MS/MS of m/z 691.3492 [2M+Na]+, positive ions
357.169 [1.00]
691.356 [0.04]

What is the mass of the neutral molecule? 334.1794. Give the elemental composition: C20H22N4O. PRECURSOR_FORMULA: C40H44N8NaO2+. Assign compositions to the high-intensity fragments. 357.169 C20H22N4NaO+. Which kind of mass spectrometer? Bruker timsTOF Pro 2. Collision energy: 20 eV. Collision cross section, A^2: 258.3.
